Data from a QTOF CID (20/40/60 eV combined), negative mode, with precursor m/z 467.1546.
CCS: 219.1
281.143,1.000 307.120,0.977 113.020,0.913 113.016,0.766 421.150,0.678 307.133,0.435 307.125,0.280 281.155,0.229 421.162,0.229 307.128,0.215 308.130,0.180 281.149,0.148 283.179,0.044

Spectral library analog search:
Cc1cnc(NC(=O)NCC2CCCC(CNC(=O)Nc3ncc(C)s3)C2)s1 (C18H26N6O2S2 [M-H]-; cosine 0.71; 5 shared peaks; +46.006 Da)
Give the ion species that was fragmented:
[M+HCOO]-
Monoisotopic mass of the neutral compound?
422.1559
Formula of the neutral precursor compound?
C18H26N6O2S2
Assigned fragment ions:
421.150 C18H25N6O2S2-; 281.143 C13H21N4OS-; 113.016 C4H5N2S-
Canonical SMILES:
c1sc(NC(=O)NCC2CCCC(CNC(=O)Nc3nc(C)cs3)C2)nc1C
